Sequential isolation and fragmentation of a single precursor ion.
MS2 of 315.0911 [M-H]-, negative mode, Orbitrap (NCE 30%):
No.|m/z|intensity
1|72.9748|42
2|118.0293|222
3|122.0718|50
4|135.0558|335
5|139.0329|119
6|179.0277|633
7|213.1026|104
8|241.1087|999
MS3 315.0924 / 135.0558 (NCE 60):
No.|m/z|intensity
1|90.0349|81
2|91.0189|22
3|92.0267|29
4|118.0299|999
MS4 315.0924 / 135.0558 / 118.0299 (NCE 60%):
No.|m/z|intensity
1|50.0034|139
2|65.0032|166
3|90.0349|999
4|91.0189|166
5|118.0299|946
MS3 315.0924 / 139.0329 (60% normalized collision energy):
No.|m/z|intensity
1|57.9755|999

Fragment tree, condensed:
C15H15N4O2S-, minus C8H8N2OS gives C7H7N2O-, minus H3N gives C7H4NO-
C15H15N4O2S-, minus C9H8N2O2 gives C6H7N2S-
Formula: C15H16N4O2S
Inferred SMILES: Cc1cc(C)nc(SCC(=O)NN=Cc2cccc(O)c2)n1
